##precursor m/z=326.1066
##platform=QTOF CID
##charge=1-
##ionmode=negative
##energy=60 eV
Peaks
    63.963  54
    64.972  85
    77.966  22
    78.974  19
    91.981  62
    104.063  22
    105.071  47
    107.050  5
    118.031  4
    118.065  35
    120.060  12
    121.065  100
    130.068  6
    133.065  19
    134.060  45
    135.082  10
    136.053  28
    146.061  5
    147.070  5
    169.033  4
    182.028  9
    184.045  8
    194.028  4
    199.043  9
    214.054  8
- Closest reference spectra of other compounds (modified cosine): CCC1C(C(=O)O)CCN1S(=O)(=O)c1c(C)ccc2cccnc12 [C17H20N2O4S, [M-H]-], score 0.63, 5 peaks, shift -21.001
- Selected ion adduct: [M-H]-
- Which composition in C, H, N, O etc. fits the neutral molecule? C15H21NO5S
- What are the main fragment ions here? 121.065 C8H9O-, 105.071 C8H9-, 104.063 C8H8-, 91.981 CH2NO2S-, 78.974 HNO2S-, 77.966 NO2S-, 64.972 HO2S-, 63.963 O2S-
- Determine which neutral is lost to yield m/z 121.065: C7H11NO4S
- Give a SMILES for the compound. COc1cc(C)cc(C)c1S(=O)(=O)N1CC(C)C(C(=O)O)C1
